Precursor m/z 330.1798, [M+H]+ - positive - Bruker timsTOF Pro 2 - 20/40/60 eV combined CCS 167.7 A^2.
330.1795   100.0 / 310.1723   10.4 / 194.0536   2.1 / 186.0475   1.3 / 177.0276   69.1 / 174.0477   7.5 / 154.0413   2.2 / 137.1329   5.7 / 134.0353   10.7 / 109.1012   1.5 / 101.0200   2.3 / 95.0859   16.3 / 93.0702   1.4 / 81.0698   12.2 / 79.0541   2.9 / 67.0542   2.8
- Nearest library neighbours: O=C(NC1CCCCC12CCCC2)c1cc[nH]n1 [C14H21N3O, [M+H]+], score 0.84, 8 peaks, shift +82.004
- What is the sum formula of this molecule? C16H22F3N3O
- Label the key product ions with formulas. 310.1723 C16H22F2N3O+, 177.0276 C6H4F3N2O+, 134.0353 C6H4N3O+, 95.0859 C7H11+, 81.0698 C6H9+
- Candidate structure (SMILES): Cn1ncc(C(=O)N2CC3(C)CC2CC(C)(C)C3)c1C(F)(F)F
